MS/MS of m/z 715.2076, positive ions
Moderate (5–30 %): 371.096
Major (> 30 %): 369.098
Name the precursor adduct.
[2M+Na]+
Identify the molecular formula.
C18H19ClN2O3
Formula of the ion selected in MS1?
C36H38Cl2N4NaO6+
Degree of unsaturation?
10
Which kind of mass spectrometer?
Bruker timsTOF Pro 2
CE:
60 eV
Collision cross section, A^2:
252.6
